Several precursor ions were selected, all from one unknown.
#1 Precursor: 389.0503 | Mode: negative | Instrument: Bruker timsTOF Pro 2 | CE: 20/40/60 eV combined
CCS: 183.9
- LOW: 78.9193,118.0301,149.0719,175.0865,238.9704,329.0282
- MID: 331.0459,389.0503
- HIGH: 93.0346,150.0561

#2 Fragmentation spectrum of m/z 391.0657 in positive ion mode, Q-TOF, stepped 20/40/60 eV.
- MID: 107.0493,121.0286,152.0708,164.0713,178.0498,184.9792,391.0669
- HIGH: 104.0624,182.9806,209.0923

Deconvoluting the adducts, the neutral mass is 390.0576 from 389.0503 as [M-H]-; 390.0584 from 391.0657 as [M+H]+.
Formula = C18H19BrN2O3
Fragments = from the [M-H]- precursor, 331.0459 C16H16BrN2O-, 238.9704 C10H8BrO2-, 150.0561 C8H8NO2-, 93.0346 C6H5O-, 78.9193 Br-
Smiles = CNC(=O)c1ccc(OCC(=O)NC(C)c2ccc(Br)cc2)cc1
Name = 4-({[1-(4-bromophenyl)ethyl]carbamoyl}methoxy)-N-methylbenzamide
